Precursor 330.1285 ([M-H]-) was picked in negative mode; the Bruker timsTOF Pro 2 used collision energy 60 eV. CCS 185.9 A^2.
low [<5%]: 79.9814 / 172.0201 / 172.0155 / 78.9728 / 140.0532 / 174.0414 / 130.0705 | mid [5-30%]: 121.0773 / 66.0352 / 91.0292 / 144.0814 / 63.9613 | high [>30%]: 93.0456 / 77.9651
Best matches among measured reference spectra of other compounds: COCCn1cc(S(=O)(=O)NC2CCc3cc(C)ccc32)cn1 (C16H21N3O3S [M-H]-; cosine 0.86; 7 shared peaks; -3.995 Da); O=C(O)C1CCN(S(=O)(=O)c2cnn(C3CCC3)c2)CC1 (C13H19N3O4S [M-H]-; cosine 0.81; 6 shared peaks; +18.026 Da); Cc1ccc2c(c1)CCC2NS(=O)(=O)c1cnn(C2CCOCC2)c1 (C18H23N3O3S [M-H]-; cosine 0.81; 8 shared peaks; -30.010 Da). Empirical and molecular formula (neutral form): C17H21N3O2S. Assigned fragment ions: 121.0773 C7H9N2-; 93.0456 C5H5N2-; 77.9651 NO2S-. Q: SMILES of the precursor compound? Cc1ccc2c(c1)CCC2NS(=O)(=O)c1cnn(C2CCC2)c1. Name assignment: 1-cyclobutyl-N-(5-methyl-2,3-dihydro-1H-inden-1-yl)-1H-pyrazole-4-sulfonamide.
